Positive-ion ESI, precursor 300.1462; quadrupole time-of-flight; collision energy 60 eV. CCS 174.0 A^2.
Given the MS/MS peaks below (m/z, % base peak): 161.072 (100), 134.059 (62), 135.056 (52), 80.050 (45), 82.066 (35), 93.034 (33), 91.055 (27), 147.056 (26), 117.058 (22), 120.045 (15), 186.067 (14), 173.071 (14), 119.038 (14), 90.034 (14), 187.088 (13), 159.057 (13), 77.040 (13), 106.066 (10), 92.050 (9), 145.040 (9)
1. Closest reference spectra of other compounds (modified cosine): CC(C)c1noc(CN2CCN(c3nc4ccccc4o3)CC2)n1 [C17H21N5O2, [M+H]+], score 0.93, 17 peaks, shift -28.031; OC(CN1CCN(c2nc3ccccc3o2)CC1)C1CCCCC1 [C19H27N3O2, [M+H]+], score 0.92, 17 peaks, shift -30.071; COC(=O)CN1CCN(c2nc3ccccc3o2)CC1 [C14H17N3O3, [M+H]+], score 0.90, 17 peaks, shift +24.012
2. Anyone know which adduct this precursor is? [M+H]+
3. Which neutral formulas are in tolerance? C15H17N5O2 (+2.3 ppm), C11H22FNO7 (+3.0 ppm), C8H22FN7S2 (+9.1 ppm), C9H22ClN5O4 (+9.7 ppm), C13H27Cl2NO2 (-9.9 ppm); 26 CHNOPSFCl formulas within 10 ppm
4. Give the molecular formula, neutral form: C15H17N5O2
5. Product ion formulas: 186.067 C10H8N3O+, 173.071 C10H9N2O+, 161.072 C9H9N2O+, 147.056 C8H7N2O+, 135.056 C7H7N2O+, 120.045 C7H6NO+, 82.066 C5H8N+, 80.050 C5H6N+
6. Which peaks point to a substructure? 77.040 = phenyl
7. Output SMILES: Cc1noc(CN2CCN(c3nc4ccccc4o3)CC2)n1
